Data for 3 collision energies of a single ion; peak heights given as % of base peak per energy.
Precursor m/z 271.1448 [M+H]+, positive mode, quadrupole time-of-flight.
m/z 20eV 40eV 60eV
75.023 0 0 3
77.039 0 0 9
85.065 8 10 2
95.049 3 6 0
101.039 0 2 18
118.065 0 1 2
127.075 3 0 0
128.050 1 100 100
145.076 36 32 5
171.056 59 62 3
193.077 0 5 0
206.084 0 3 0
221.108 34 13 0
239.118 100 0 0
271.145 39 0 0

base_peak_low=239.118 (C15H15N2O+); base_peak_high=128.050 (C9H6N+)
Fragments	239.118 C15H15N2O+, 221.108 C15H13N2+, 171.056 C10H7N2O+, 145.076 C9H9N2+, 128.050 C9H6N+
Formula	C16H18N2O2
Smiles	c1nc(NC(=O)CC2(OC)CCC2)cc2ccccc12
